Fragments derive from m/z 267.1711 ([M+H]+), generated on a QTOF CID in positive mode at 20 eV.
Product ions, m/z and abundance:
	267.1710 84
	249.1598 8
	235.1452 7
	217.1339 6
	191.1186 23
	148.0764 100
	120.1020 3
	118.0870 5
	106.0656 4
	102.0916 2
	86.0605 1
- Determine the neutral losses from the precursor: H2O (water) to 249.1598, CH4O (methanol) to 235.1452
- Composition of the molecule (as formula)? C14H22N2O3
- Please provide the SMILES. COCC(O)CN(C)Cc1cccc(NC(C)=O)c1
